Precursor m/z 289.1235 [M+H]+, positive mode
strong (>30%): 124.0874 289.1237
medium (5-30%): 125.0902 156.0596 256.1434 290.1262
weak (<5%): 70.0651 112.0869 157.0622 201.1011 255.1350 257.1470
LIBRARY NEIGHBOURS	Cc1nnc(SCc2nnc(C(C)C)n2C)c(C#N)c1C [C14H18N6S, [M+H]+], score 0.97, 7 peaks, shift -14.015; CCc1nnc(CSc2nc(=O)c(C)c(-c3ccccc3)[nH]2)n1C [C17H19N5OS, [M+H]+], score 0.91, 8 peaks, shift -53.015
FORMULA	C13H16N6S
SMILES	CCc1nnc(CSc2nnc(C)c(C)c2C#N)n1C
INSTRUMENT	Bruker timsTOF Pro 2
COLLISION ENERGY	20 eV
CCS	168.6
